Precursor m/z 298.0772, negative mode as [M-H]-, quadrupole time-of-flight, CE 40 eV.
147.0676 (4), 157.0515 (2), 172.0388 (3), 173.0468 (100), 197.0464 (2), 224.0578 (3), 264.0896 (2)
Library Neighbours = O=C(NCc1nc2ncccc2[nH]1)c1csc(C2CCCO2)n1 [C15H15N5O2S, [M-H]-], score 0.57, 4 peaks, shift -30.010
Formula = C14H13N5OS
Smiles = N#Cc1c(C2CC2)n[nH]c1NC(=O)c1csc(C2CC2)n1
